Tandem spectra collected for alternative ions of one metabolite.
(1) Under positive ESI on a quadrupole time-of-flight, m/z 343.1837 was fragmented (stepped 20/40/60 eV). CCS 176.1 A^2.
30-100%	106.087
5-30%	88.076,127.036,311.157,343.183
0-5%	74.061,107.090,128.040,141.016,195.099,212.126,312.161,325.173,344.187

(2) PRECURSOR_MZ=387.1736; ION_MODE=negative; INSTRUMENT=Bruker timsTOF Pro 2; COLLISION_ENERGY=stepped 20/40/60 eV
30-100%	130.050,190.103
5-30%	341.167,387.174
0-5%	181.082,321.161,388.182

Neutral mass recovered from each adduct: 342.1764 from 343.1837 as [M+H]+, 342.1754 from 387.1736 as [M+HCOO]-.
{"formula": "C17H24F2N2O3", "fragments": "from the [M+HCOO]- precursor, 341.167 C17H23F2N2O3-, 321.161 C17H22FN2O3-, 190.103 C12H13FN-, 130.050 C5H8NO3-", "smiles": "COCC(O)CNC(=O)NCC1(c2ccc(F)cc2F)CCCC1", "name": "1-{[1-(2,4-difluorophenyl)cyclopentyl]methyl}-3-[(2R)-2-hydroxy-3-methoxypropyl]urea"}
